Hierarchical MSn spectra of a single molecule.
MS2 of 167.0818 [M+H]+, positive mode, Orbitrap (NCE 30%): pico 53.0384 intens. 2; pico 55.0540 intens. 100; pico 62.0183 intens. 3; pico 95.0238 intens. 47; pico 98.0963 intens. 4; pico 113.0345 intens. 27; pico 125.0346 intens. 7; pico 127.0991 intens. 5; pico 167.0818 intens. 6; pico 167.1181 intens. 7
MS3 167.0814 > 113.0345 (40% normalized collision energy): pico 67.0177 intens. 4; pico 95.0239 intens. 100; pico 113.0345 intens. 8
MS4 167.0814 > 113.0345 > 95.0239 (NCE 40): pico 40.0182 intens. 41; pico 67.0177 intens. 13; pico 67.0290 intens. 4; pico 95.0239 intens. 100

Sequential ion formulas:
C8H11N2O2+ -(C4H6)-> C4H5N2O2+ -(H2O)-> C4H3N2O+
1. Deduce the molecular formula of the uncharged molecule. C8H10N2O2
2. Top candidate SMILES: O=C(O)c1ccnn1CC1CC1
